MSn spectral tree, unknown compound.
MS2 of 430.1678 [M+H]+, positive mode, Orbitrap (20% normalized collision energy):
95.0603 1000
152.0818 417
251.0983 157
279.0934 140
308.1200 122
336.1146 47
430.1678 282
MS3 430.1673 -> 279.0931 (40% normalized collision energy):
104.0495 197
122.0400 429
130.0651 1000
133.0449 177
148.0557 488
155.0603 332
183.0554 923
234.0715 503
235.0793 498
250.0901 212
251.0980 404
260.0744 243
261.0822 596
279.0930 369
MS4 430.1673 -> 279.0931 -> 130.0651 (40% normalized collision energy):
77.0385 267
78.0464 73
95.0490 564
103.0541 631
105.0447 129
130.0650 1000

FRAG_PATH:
C24H21FN5O2+ -(C7H9N3O)-> C17H12FN2O+
FORMULA: C24H20FN5O2
SMILES: O=C(Cc1cn(-c2ccccc2)nc1-c1ccc(F)cc1)NCC(=O)Nc1cccnc1
